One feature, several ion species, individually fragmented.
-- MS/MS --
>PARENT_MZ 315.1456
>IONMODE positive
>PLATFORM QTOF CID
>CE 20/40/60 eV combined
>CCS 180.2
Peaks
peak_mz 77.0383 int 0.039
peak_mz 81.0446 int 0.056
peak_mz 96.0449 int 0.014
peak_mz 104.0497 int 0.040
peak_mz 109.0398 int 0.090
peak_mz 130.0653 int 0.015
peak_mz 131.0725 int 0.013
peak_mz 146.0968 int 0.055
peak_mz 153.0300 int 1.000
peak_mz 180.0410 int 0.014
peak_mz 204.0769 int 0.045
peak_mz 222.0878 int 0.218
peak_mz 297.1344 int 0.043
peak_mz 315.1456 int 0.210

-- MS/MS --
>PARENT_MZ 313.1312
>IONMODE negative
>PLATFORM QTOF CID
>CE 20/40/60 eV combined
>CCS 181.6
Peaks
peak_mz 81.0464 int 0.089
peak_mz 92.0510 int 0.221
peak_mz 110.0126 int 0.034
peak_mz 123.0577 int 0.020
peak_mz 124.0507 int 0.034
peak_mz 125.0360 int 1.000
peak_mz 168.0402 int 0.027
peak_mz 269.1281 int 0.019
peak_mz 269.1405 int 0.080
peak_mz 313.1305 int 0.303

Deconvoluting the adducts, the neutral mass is 314.1383 from 315.1456 as [M+H]+, 314.1385 from 313.1312 as [M-H]-.
1. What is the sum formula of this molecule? C16H18N4O3
2. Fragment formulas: from the [M+H]+ precursor, 222.0878 C10H12N3O3+; 153.0300 C6H5N2O3+; 146.0968 C10H12N+; 109.0398 C5H5N2O+; 81.0446 C4H5N2+
3. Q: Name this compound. 1-methyl-5-{[3-(phenylamino)cyclobutyl]carbamoyl}-1H-pyrazole-3-carboxylic acid
4. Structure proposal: c1ccccc1NC1CC(NC(=O)c2cc(C(=O)O)nn2C)C1
